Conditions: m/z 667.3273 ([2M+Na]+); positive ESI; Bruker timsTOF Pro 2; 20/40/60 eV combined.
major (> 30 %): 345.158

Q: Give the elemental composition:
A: C17H23FN2O3
